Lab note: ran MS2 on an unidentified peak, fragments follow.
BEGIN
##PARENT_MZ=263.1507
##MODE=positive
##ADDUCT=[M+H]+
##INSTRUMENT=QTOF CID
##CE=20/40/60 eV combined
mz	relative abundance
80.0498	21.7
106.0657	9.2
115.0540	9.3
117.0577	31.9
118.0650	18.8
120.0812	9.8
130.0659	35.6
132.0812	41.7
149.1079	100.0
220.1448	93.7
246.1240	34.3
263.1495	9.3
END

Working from [M+H]+: M = 263.1507 - 1.0073 = 262.1434 Da.
The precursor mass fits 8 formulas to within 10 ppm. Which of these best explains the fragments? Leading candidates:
C13H18N4O2 +1.7 ppm, 100%
C10H19FN4O3 -2.7 ppm, 45%
C8H18F4N4O +6.7 ppm, 33%
In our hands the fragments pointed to C13H18N4O2: +1.7 ppm, RDBE 7.
Major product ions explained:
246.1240 C13H16N3O2+, loss of ammonia (H3N)
220.1448 C12H18N3O+, loss of isocyanic acid (CHNO)
149.1079 C9H13N2+, loss of C4H6N2O2
132.0812 C9H10N+, loss of C4H9N3O2
130.0659 C9H8N+, loss of C4H11N3O2
117.0577 C8H7N+, loss of C5H12N3O2
80.0498 C5H6N+, loss of C8H13N3O2
The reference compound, c1ccncc1C1CCCN1C(=O)C(C)NC(N)=O, has the formula C13H18N4O2.
